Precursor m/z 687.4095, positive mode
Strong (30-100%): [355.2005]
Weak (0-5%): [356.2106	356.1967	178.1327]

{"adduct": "[2M+Na]+", "formula": "C19H28N2O3", "instrument": "Bruker timsTOF Pro 2", "collision_energy": "60 eV", "ccs": "266.6"}
